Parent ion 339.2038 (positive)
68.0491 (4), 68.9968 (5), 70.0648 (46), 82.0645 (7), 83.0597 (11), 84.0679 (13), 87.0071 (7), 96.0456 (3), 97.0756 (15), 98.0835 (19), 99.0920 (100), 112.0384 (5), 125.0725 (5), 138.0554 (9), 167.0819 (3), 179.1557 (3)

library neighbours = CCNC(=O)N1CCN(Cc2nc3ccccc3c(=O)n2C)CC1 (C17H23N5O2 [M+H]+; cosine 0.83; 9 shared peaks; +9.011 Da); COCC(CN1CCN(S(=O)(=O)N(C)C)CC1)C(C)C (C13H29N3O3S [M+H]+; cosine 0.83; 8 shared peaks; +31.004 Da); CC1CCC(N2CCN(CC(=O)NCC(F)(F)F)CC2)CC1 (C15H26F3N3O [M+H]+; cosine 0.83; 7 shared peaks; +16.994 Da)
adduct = [M+H]+
formula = C16H26N4O4
fragments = 138.0554 C7H8NO2+, 99.0920 C5H11N2+, 98.0835 C5H10N2+, 97.0756 C5H9N2+, 84.0679 C4H8N2+, 83.0597 C4H7N2+, 82.0645 C5H8N+, 70.0648 C4H8N+
smiles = CCc1nc(CN2CCN(C(=O)C(C(=O)O)C(C)(C)C)CC2)no1
name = 2-{4-[(5-ethyl-1,2,4-oxadiazol-3-yl)methyl]piperazine-1-carbonyl}-3,3-dimethylbutanoic acid
instrument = Bruker timsTOF Pro 2
collision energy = 60 eV
ccs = 182.6
